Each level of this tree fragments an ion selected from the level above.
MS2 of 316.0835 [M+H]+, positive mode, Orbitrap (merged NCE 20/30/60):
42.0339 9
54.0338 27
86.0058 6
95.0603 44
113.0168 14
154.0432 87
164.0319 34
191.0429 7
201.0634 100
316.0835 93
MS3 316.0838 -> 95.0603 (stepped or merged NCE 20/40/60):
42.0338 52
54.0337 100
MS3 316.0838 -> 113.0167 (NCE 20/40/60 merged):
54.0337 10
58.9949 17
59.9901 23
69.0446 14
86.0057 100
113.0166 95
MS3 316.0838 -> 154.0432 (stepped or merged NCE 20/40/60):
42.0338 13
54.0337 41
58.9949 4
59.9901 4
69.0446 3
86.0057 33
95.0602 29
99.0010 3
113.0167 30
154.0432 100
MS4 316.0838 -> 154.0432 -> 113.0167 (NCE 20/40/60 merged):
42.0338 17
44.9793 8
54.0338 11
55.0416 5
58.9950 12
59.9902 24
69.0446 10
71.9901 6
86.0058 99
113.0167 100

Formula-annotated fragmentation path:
C12H13F3N5S+ -(C7H6F3N3S)-> C5H7N2+
C12H13F3N5S+ -(C8H8F3N3)-> C4H5N2S+
C12H13F3N5S+ -(C6H5F3N2)-> C6H8N3S+ -(C2H3N)-> C4H5N2S+
1. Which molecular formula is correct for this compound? C12H12F3N5S
2. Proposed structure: Cc1nnc(N2CC(Nc3ccc(C(F)(F)F)cn3)C2)s1
